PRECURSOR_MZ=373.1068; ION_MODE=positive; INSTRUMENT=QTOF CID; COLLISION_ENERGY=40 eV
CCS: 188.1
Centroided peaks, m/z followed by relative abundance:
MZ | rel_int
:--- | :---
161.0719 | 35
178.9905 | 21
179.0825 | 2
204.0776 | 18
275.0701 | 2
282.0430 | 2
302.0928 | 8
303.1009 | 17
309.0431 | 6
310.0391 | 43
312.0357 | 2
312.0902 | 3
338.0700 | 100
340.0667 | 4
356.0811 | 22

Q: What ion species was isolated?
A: [M+H]+
Q: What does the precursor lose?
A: H3N (ammonia) to 356.0811
Q: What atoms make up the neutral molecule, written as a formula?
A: C18H17ClN4O3
Q: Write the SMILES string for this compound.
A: NC(=O)c1cnn2c1CC(CNC(=O)c1cc3cc(Cl)ccc3o1)CC2
